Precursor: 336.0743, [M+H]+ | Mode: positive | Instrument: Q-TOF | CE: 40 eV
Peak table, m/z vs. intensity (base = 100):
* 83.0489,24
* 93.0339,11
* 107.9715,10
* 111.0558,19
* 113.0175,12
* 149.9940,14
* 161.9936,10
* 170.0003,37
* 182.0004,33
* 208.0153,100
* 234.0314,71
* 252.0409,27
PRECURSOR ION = C11H13F3N5O2S+
FORMULA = C11H12F3N5O2S
SMILES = Cc1noc(C2CCC(CNc3nc(C(F)(F)F)ns3)O2)n1
